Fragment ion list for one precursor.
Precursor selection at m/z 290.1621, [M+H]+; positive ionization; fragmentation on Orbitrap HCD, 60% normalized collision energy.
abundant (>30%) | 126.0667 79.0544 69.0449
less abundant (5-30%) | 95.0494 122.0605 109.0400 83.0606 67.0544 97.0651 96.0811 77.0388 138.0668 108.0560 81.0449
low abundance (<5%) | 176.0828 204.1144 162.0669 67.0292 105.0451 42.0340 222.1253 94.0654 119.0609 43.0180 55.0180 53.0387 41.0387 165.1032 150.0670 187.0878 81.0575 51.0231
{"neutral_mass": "289.1539", "fragments": "126.0667 C5H8N3O+, 79.0544 C6H7+, 69.0449 C3H5N2+", "formula": "C14H19N5O2", "smiles": "C(C1CC(O)C(Nc2nc(C)cc(=O)[nH]2)C1)n1cccn1", "name": "rac-2-{[(1R,2R)-2-hydroxy-4-[(1H-pyrazol-1-yl)methyl]cyclopentyl]amino}-6-methylpyrimidin-4-ol"}
